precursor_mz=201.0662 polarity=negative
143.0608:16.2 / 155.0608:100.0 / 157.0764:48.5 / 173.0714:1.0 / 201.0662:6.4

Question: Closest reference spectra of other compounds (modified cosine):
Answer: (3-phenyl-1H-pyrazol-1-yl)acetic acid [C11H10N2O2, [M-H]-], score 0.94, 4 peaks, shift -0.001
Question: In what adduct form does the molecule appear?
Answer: [M-H]-
Question: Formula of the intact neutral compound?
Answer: C11H10N2O2
Question: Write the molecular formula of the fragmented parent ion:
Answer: C11H9N2O2-
Question: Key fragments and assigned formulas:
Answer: 157.0764 C10H9N2-; 155.0608 C10H7N2-; 143.0608 C9H7N2-
Question: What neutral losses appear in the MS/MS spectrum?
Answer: CO2 (carbon dioxide) to 157.0764; CH2O2 (formic acid (or H2O + CO)) to 155.0608
Question: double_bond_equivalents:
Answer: 8
Question: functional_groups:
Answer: carboxylic acid; benzene ring; imidazole
Question: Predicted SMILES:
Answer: O=C(O)Cn1cncc1-c1ccccc1
Question: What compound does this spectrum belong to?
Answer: 2-(5-phenyl-1H-imidazol-1-yl)acetic acid
Question: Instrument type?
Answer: Orbitrap ID-X
Question: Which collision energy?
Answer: 20% (normalized)
